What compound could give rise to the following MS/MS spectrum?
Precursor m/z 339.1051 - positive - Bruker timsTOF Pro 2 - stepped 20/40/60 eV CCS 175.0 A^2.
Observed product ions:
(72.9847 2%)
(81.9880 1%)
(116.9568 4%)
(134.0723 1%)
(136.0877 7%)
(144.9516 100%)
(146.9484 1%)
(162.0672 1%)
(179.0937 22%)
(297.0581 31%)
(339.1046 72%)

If [M+H]+ is correct, the neutral compound is 339.1051 - 1.0073 = 338.0978 Da.
86 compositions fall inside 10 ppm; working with C15H19ClN4OS (+3.0 ppm; RDBE 8).
Proposed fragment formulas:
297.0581 C12H14ClN4OS+, loss of propene (C3H6)
144.9516 C5H2ClOS+, loss of C10H18N4
136.0877 C7H10N3+, loss of C8H10ClNOS
116.9568 C4H2ClS+, loss of C11H18N4O
Parts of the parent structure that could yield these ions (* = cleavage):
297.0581 *n1cnnc1C1CCCN(C(=O)c2sccc2Cl)C1
144.9516 *C(=O)c1sccc1Cl
116.9568 *c1sccc1Cl
Compound: CC(C)n1cnnc1C1CCCN(C(=O)c2sccc2Cl)C1; Formula: C15H19ClN4OS
